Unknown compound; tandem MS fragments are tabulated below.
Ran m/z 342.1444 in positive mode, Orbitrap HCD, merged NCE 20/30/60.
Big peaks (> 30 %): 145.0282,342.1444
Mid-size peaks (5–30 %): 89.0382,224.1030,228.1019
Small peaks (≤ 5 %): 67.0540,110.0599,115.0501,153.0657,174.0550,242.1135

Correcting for [M+H]+, the parent compound comes out at 342.1444 - 1.0073 = 341.1371 Da.
Tolerance 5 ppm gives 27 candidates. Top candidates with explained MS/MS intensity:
C13H20ClN7O2 +1.2 ppm, 98%
C18H19N3O4 -1.3 ppm, 100%
C11H19N9O2S -3.3 ppm, 100%
Fragment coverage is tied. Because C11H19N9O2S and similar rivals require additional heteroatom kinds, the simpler C18H19N3O4 is chosen (-1.3 ppm; RDBE 11).
Interpreting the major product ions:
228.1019 C14H14NO2+, loss of C4H6N2O2
224.1030 C10H14N3O3+, loss of C8H6O
174.0550 C10H8NO2+, loss of C8H12N2O2
145.0282 C9H5O2+, loss of C9H15N3O2
110.0599 C6H8NO+, loss of C12H12N2O3
89.0382 C7H5+, loss of C11H15N3O4
Parts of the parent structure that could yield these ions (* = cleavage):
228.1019 *C1CCN(C(=O)c2cc3ccccc3o2)CC1
224.1030 *C(=O)N1CCC(N2CC(=O)N(C)C2=O)CC1
145.0282 *C(=O)c1cc2ccccc2o1
110.0599 *C(=O)N1CCC(*)CC1
The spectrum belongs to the C18H19N3O4 compound CN1C(=O)CN(C2CCN(C(=O)c3cc4ccccc4o3)CC2)C1=O.
